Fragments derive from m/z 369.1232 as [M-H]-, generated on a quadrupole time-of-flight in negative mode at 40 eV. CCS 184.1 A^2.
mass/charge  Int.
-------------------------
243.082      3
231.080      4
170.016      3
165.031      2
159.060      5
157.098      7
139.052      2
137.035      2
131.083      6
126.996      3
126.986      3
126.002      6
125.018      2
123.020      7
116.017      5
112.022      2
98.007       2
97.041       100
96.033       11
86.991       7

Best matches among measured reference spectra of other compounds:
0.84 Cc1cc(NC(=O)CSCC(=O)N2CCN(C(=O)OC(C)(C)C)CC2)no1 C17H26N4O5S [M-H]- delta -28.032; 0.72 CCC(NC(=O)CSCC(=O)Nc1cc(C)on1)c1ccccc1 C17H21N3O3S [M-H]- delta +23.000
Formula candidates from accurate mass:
C19H22F3O2P (-1.3 ppm), C15H22N4O5S (-1.7 ppm), C10H22F4N4O4S (+1.9 ppm), C10H21Cl2FN10 (-1.9 ppm), C12H24Cl2F4N4 (-2.5 ppm); 104 CHNOPSFCl formulas within 10 ppm
Chemical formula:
C15H22N4O5S
Main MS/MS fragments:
157.098 C7H13N2O2-, 123.020 C5H3N2O2-, 97.041 C4H5N2O-, 96.033 C4H4N2O-, 86.991 C3H3OS-
Molecular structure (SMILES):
COCC(=O)N1CCN(C(=O)CSCC(=O)Nc2cc(C)on2)CC1
